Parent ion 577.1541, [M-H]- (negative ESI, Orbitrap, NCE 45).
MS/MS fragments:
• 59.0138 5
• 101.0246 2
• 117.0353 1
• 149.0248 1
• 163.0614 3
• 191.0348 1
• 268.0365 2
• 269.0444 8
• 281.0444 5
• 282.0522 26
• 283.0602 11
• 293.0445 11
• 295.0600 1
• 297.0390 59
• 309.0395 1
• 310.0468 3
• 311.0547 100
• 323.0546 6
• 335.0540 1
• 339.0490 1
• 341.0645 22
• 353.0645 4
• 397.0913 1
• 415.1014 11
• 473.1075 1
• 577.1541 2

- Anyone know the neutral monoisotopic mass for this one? 578.1636
- What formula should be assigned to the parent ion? C27H29O14-
- Dominant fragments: 415.1014 C21H19O9-, 341.0645 C18H13O7-, 311.0547 C17H11O6-, 297.0390 C16H9O6-, 293.0445 C17H9O5-, 283.0602 C16H11O5-, 282.0522 C16H10O5-, 269.0444 C15H9O5-
- What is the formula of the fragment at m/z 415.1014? C21H19O9-
- Which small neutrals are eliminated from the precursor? C6H10O5 (an anhydrohexose) to 415.1014
- Telltale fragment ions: 59.0138 = acetate or sugar cross-ring ion
- Which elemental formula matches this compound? C27H30O14
- Ring/double-bond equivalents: 13
- Compound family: Flavonoid glycosides
- Groups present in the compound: phenol; alcohol; glycoside; benzene ring
- In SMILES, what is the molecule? CC1OC(Oc2cc(O)c3c(=O)cc(-c4ccc(O)cc4)oc3c2C2OC(CO)C(O)C(O)C2O)C(O)C(O)C1O
